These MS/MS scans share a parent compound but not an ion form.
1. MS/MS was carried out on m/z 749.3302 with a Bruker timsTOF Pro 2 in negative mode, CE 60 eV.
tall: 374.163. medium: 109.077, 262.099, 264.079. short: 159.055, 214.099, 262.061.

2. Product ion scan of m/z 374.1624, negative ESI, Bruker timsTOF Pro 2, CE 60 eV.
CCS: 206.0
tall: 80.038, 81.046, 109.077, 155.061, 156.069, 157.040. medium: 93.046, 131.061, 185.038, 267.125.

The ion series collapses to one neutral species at 375.1687 from 749.3302 as [2M-H]-, 375.1697 from 374.1624 as [M-H]-.
FORMULA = C21H21N5O2
FRAGMENTS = from the [M-H]- precursor, 267.125 C15H15N4O-, 157.040 C9H5N2O-, 109.077 C6H9N2-, 81.046 C4H5N2-, 80.038 C4H4N2-
SMILES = CCCc1cc(C(=O)Nc2ccc3c(c2)CCN3C(=O)c2cccnc2)[nH]n1
